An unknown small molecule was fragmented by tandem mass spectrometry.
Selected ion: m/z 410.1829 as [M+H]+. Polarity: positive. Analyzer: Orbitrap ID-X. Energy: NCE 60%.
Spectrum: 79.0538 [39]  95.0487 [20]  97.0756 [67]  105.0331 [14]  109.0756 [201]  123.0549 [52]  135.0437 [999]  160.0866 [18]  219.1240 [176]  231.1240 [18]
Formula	C21H23N5O4
Rdbe	13
Groups	amide; benzene ring; pyrazole; pyrimidine
Smiles	c1(C)cc(C)n(-c2nc(C)c(C)c(=O)n2CC(=O)NCc2ccc3c(c2)OCO3)n1
